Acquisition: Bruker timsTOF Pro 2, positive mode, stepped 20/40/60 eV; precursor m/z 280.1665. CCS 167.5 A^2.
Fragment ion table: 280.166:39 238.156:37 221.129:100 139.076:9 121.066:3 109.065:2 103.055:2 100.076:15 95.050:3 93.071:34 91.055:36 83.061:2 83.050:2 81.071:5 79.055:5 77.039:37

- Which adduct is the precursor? [M+H]+
- Determine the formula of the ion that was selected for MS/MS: C14H22N3O3+
- Give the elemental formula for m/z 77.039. C6H5+
- What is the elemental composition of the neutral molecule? C14H21N3O3
- Enter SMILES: CC(=O)NC(C)(C)c1noc(C2CC23CCOCC3)n1
